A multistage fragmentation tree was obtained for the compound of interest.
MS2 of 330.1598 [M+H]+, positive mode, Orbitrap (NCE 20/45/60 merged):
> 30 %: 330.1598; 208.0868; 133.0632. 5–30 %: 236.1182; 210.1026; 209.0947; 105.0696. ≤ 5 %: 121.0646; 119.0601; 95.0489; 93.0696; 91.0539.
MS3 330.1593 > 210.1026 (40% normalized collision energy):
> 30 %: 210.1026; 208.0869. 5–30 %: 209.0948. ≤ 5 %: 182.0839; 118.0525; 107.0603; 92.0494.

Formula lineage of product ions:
C21H20N3O+ -(C8H8O)-> C13H12N3+
Q: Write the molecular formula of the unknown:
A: C21H19N3O
Q: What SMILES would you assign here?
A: c1ccc(Nc2nc3ccccc3n2CCOc2ccccc2)cc1
